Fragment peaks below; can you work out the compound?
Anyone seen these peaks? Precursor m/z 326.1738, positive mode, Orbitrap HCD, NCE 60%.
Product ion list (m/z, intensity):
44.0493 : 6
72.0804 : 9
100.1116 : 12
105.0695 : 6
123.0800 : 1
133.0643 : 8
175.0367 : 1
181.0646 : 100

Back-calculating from [M+H]+, 326.1738 - 1.0073 yields a neutral mass of 325.1665 Da.
Searched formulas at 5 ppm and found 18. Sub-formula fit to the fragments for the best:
C20H23NO3 -3.9 ppm, 99%
C11H25FN5O3P -4.2 ppm, 90%
C16H19N7O +4.4 ppm, 99%
Coverage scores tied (C20H23NO3, C16H19N7O); formula set to C20H23NO3 (-3.9 ppm, RDBE 10).
Identify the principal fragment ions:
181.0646 C13H9O+, loss of C7H15NO2
133.0643 C9H9O+, loss of C11H15NO2
100.1116 C6H14N+, loss of C14H10O3
72.0804 C4H10N+, loss of C16H14O3
44.0493 C2H6N+, loss of C18H18O3
Fragment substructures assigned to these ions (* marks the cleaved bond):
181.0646 *C1c2ccccc2Oc2ccccc21
100.1116 *CCN(CC)CC
72.0804 *N(CC)CC
The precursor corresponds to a C20H23NO3 species with structure CCN(CC)CCOC(=O)C1c2ccccc2Oc2ccccc21.
